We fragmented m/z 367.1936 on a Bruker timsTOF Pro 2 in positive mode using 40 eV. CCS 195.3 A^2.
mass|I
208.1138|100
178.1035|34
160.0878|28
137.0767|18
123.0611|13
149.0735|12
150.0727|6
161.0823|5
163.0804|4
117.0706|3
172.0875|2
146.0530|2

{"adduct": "[M+H]+", "candidate_formulas": "C21H23FN4O (+2.0 ppm), C10H23FN10O4 (-6.7 ppm), C20H31ClN2S (-9.1 ppm); 55 CHNOPSFCl formulas within 10 ppm", "formula": "C21H23FN4O", "smiles": "Cc1cc(C2CN(Cc3nnc(-c4ccccc4)n3C)CCO2)ccc1F"}
